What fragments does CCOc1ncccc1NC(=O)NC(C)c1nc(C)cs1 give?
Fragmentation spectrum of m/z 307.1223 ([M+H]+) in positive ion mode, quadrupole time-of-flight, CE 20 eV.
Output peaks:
# Tall (> 30 %)
126.0380 [C6H8NS+]
# Medium (5–30 %)
137.0351 [C6H5N2O2+] 139.0871 [C7H11N2O+] 143.0643 [C6H11N2S+] 165.0665 [C8H9N2O2+] 169.0435 [C7H9N2OS+]
# Short (≤ 5 %)
111.0557 [C5H7N2O+]
